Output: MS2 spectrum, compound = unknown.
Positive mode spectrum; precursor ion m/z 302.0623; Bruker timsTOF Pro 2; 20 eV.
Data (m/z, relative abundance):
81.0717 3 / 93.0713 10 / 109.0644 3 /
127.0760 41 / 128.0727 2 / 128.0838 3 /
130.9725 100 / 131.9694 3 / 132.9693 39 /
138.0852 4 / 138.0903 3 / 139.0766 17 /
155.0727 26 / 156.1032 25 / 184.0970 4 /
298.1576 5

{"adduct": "[M+H]+", "neutral_mass": "301.0539", "precursor_ion": "C13H17ClNO3S+", "formula": "C13H16ClNO3S", "rdbe": "6", "groups": "carboxylic acid; amide; thiophene; aryl chloride", "smiles": "O=C(O)C1CCC(C(=O)NCc2ccc(Cl)s2)CC1"}
